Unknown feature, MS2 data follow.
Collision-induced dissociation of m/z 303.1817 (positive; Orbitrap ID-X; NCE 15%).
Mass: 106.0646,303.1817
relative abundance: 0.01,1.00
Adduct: [M+H]+
What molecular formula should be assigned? C16H22N4O2
Canonical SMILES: CC(C)(C)c1cn2nc(C(=O)NCC3CCCO3)ccc2n1
